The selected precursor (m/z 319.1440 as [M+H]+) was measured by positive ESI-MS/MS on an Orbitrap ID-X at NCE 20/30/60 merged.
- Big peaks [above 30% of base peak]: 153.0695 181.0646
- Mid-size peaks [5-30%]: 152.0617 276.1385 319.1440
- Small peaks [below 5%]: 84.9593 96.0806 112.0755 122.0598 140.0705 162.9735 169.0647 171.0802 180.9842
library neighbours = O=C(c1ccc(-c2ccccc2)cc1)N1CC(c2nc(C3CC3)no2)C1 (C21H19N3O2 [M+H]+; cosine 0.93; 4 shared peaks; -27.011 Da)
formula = C20H18N2O2
smiles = O=C(Nc1onc2c1CCCC2)c1ccc(-c2ccccc2)cc1
